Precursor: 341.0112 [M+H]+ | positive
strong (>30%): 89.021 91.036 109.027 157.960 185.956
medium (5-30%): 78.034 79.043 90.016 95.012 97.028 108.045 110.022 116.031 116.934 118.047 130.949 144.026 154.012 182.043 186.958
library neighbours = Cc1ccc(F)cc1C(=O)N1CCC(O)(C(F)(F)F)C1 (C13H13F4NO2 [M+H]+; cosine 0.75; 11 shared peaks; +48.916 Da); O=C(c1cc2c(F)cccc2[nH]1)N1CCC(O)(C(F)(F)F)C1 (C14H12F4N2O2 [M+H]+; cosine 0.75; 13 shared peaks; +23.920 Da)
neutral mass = 340.0034
formula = C11H12BrF3N2O2
precursor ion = C11H13BrF3N2O2+
smiles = Cn1cc(Br)cc1C(=O)N1CCC(O)(C(F)(F)F)C1
instrument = Bruker timsTOF Pro 2
collision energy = 60 eV
ccs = 163.3
